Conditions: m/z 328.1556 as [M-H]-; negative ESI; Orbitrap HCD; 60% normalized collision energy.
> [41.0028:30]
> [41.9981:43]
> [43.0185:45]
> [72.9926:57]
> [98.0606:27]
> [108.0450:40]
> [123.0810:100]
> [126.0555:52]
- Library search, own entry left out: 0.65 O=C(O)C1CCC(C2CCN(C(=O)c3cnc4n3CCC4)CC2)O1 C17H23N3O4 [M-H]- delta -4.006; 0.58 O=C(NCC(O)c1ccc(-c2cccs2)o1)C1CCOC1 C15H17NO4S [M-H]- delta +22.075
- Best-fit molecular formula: C16H24FNO5
- Parent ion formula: C16H23FNO5-
- Key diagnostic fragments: 41.9981 = cyanate
- SMILES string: O=C(O)C1CCC(C2CCN(C(=O)C3(F)CCOCC3)CC2)O1
